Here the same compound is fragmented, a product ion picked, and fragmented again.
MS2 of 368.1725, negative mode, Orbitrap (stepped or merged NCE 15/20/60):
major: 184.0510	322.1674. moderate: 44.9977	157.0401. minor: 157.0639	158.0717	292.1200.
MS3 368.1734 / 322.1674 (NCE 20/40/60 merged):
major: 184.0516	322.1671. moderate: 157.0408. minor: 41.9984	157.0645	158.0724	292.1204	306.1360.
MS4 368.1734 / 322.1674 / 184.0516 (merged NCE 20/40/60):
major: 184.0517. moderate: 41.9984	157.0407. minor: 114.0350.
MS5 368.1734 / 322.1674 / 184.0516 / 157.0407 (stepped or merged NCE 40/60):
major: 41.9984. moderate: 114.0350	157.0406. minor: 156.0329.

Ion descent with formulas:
C19H22N5O3-, minus CH2O2 gives C18H20N5O-, minus C8H14N2 gives C10H6N3O-, minus CHN gives C9H5N2O-
Q: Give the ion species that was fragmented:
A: [M+HCOO]-
Q: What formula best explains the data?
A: C18H21N5O
Q: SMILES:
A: Cn1cc(C(=O)Nc2cccc(-c3cn[nH]c3)c2)c(C(C)(C)C)n1
